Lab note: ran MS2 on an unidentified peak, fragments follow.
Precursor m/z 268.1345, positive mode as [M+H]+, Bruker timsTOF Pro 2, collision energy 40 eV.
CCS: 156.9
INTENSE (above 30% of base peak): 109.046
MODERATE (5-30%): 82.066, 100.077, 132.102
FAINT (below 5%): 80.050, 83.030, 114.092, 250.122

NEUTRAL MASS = 267.1271
PRECURSOR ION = C14H19FNO3+
FRAGMENTS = 132.102 C6H14NO2+, 109.046 C7H6F+, 100.077 C5H10NO+, 82.066 C5H8N+
DIAGNOSTIC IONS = 109.046 = fluorobenzyl
FORMULA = C14H18FNO3
RDBE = 6
GROUPS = amide, alcohol, methoxy, benzene ring, pyrrolidine, aryl fluoride
SMILES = COC1CC(CO)N(C(=O)Cc2ccccc2F)C1
